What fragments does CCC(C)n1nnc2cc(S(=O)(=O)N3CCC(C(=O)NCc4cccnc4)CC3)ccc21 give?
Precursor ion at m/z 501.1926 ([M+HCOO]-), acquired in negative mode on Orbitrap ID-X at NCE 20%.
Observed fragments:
44.9976|38%;238.0649|7% "C10H12N3O2S-";455.1870|100% "C22H27N6O3S-"
